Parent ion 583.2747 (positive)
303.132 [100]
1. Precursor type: [2M+Na]+
2. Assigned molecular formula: C14H20N2O4
3. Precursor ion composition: C28H40N4NaO8+
4. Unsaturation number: 6
5. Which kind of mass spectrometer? Bruker timsTOF Pro 2
6. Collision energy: 40 eV
7. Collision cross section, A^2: 216.9
